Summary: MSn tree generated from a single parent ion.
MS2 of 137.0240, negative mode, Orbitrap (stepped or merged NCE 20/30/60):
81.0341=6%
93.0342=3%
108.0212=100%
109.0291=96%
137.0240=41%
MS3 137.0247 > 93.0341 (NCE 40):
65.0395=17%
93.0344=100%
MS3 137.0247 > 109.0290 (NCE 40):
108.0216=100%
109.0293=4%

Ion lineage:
C7H5O3- -(CO2)-> C6H5O-
C7H5O3- -(CO)-> C6H5O2-
Identify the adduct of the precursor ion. [M-H]-
Which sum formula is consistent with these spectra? C7H6O3
Can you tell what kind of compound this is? Organooxygen compounds / Carbonyl compounds
Proposed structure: O=Cc1cc(O)ccc1O
Chemical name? 2,5-Dihydroxybenzaldehyde
